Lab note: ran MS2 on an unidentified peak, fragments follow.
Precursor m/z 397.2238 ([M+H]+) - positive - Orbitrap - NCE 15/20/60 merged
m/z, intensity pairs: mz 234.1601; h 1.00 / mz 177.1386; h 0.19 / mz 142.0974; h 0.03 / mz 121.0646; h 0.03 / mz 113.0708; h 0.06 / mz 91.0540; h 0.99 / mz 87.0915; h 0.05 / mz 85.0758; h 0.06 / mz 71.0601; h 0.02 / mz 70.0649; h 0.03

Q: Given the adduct [M+H]+, what is the neutral mass? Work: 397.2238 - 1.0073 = 396.2165 Da.
Considering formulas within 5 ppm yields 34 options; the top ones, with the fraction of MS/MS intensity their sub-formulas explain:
C15H28N10OS -0.8 ppm, 100%
C22H28N4O3 +1.0 ppm, 100%
C19H29FN4O4 -1.9 ppm, 100%
C12H26F2N10O3 +2.0 ppm, 100%
Rather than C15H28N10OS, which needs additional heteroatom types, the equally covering C22H28N4O3 is selected (+1.0 ppm, RDBE 11).
Top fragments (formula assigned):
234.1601 C13H20N3O+, loss of C9H9NO2
177.1386 C11H17N2+, loss of C11H12N2O3
121.0646 C8H9O+, loss of C14H20N4O2
113.0708 C5H9N2O+, loss of C17H20N2O2
91.0540 C7H7+, loss of C15H22N4O3; benzyl/tropylium
87.0915 C4H11N2+, loss of C18H18N2O3
85.0758 C4H9N2+, loss of C18H20N2O3
Suggested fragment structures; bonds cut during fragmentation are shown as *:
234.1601 *N1CCN(C(=O)N(C)Cc2ccccc2)CC1
121.0646 *Cc1cccc(OC)c1
91.0540 *Cc1ccccc1
87.0915 *N1CCN(*)CC1
Confirmed: COc1cccc(CNC(=O)N2CCN(C(=O)N(C)Cc3ccccc3)CC2)c1 (C22H28N4O3).
